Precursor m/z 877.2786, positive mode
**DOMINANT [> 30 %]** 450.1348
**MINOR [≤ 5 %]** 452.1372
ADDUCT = [2M+Na]+
FORMULA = C23H25NO5S
INSTRUMENT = Bruker timsTOF Pro 2
COLLISION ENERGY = 40 eV
CCS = 284.5
